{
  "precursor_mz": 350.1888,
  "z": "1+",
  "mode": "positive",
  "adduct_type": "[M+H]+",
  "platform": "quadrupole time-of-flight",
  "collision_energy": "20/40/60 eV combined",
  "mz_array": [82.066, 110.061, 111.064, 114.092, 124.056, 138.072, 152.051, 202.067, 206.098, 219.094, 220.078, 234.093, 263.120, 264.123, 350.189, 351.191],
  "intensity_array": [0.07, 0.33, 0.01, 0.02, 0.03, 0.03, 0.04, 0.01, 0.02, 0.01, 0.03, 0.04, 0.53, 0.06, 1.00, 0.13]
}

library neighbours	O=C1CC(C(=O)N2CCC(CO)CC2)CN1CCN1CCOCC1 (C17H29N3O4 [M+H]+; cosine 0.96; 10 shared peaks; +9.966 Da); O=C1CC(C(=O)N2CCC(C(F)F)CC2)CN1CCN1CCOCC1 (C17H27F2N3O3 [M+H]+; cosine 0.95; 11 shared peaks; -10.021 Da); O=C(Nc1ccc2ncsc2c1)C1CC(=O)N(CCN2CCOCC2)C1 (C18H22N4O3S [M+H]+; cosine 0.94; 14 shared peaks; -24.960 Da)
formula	C18H24FN3O3
precursor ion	C18H25FN3O3+
neutral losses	C4H9NO (morpholine) to 263.120
smiles	CN(C(=O)C1CC(=O)N(CCN2CCOCC2)C1)c1ccc(F)cc1
